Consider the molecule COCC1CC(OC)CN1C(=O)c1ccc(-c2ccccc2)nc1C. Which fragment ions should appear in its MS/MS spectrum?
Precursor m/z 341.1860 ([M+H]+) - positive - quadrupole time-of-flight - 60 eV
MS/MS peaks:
(104.050; 5)
(115.055; 23)
(128.063; 7)
(141.071; 74)
(151.055; 5)
(153.059; 10)
(166.066; 4)
(167.074; 65)
(168.081; 100)
(170.096; 6)
(196.077; 10)
(198.092; 4)
